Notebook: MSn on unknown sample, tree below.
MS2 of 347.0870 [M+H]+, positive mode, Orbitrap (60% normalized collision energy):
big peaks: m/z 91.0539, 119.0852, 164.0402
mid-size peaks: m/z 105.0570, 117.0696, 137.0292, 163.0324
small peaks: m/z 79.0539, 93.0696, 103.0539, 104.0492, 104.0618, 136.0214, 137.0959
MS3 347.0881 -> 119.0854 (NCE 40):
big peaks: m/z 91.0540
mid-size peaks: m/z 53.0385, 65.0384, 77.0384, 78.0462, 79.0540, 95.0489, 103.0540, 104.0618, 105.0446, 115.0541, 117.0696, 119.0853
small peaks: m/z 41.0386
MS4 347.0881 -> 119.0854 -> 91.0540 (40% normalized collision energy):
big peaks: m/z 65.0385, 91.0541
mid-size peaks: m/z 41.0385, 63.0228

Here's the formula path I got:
C17H19N2O2S2+ -(C8H8N2O2S2)-> C9H11+ -(C2H4)-> C7H7+
formula: C17H18N2O2S2
name: 2,4,6-trimethyl-N-(4-methyl-1,3-benzothiazol-2-yl)benzenesulfonamide
smiles: Cc1cc(C)c(S(=O)(=O)Nc2nc3c(C)cccc3s2)c(C)c1
